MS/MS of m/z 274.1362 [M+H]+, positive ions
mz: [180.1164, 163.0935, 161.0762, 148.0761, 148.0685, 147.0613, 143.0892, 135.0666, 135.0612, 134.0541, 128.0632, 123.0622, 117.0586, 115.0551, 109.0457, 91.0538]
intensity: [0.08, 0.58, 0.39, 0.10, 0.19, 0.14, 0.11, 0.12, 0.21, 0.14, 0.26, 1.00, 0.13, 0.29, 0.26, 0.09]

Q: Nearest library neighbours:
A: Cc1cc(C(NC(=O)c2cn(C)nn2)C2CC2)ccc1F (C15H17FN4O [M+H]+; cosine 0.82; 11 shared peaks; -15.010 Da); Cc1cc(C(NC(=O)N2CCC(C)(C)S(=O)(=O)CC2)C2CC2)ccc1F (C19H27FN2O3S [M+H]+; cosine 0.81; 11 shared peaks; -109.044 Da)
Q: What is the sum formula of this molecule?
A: C15H16FN3O
Q: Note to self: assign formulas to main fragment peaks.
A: 163.0935 C11H12F+; 161.0762 C11H10F+; 148.0685 C10H9F+; 147.0613 C10H8F+; 135.0612 C9H8F+; 134.0541 C9H7F+; 123.0622 C8H8F+; 109.0457 C7H6F+
Q: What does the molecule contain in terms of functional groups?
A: amide, benzene ring, pyrazole, aryl fluoride
Q: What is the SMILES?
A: Cc1cc(C(NC(=O)c2cn[nH]c2)C2CC2)ccc1F
Q: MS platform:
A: Bruker timsTOF Pro 2
Q: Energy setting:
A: 40 eV
Q: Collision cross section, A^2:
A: 240.3
